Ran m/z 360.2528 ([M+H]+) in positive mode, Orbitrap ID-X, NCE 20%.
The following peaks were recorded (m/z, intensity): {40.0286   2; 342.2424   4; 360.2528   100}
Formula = C22H33NO3
Precursor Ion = C22H34NO3+
Neutral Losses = H2O (water) to 342.2424
Class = Prenol lipids
Name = 12-epi-Napelline
Smiles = C12CC(O)C3CC1(C(O)C3=C)C1CC3C4(C)CCC(O)C32C1N(CC)C4
Main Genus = Aconitum
